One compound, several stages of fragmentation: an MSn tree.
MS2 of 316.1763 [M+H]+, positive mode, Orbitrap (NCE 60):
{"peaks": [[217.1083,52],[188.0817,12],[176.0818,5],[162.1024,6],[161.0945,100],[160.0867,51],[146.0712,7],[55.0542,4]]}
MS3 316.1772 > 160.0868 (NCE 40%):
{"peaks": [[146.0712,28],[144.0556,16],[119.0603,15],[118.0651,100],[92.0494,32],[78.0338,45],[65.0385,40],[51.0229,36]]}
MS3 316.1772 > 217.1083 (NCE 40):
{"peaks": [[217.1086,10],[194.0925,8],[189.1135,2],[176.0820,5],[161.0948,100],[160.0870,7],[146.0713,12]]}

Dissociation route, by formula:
C16H22N5O2+ -(C7H12N2O2)-> C9H10N3+
C16H22N5O2+ -(C5H9NO)-> C11H13N4O+
Formula: C16H21N5O2
Smiles: Cc1cc(C(=O)N2CC(=O)NCC2(C)C)c2c(C)nn(C)c2n1
